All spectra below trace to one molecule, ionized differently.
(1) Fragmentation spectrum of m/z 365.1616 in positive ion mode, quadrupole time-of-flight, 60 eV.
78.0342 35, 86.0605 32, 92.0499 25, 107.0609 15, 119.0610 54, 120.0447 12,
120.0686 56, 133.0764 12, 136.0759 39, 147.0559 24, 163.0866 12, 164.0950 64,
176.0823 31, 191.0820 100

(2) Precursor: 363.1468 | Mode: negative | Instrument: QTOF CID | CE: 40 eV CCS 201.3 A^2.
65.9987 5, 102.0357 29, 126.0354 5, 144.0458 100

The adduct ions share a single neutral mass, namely 364.1543 from 365.1616 as [M+H]+; 364.1541 from 363.1468 as [M-H]-.
Assigned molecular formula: C20H20N4O3. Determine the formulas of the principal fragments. from the [M+H]+ precursor, 191.0820 C10H11N2O2+; 164.0950 C9H12N2O+; 120.0686 C7H8N2+; 119.0610 C7H7N2+; 78.0342 C5H4N+. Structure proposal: O=C(NCc1cc(-c2ccccc2)on1)c1ccc(N2CCOCC2)nc1.
